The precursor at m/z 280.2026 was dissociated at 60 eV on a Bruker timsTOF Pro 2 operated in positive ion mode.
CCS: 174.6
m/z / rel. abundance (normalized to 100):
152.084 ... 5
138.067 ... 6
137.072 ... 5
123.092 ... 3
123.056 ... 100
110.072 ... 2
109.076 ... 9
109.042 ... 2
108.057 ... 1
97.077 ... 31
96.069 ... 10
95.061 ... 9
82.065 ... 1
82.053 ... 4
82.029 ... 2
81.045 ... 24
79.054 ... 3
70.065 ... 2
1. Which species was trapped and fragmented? [M+H]+
2. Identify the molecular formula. C15H25N3O2
3. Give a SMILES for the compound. c1(C)cc(C(=O)NCC2CCOC2C(C)(C)C)n(C)n1
